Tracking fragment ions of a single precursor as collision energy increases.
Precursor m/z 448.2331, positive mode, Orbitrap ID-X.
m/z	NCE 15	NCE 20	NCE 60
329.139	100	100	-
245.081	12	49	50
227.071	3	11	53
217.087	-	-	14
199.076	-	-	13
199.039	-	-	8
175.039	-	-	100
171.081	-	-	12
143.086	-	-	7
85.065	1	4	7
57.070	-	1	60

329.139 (C19H21O5+) is most intense at low collision energy but is overtaken by 175.039 (C10H7O3+) at high collision energy.
1. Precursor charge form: [M+NH4]+
2. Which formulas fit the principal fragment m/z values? 329.139 C19H21O5+; 245.081 C14H13O4+; 227.071 C14H11O3+; 217.087 C13H13O3+; 199.076 C13H11O2+; 175.039 C10H7O3+; 171.081 C12H11O+; 57.070 C4H9+
3. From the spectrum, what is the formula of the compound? C24H30O7
4. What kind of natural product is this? Shikimates and Phenylpropanoids / Coumarins / Pyranocoumarins
5. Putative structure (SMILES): CC(C)CC(=O)OC1c2c(ccc3ccc(=O)oc23)OC(C)(C)C1OC(=O)CC(C)C
6. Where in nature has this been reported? Glehnia littoralis
